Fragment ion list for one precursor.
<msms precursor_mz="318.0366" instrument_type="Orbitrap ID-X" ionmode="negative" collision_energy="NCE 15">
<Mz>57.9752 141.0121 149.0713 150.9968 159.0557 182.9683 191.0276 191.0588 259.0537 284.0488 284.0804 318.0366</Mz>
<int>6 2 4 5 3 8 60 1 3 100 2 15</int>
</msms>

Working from [M-H]-: M = 318.0366 + 1.0073 = 319.0439 Da.
The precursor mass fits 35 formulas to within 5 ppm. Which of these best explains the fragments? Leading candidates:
C12H15FNO4PS -1.5 ppm, 92%
C13H15ClFNO3S -2.0 ppm, 93%
C14H13N3O2S2 -3.3 ppm, 99%
C8H12F3N3O5S -3.4 ppm, 98%
Of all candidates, C14H13N3O2S2 explains the product ions best (-3.3 ppm, RDBE 10).
Which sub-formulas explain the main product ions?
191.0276 C9H7N2OS-, loss of C5H5NOS
182.9683 C6H3N2OS2-, loss of C8H9NO
149.0713 C8H9N2O-, loss of C6H3NOS2
57.9752 CNS-, loss of C13H12N2O2S
Compound: Cc1cccc(C(=O)NNC(=S)NC(=O)c2cccs2)c1; Formula: C14H13N3O2S2
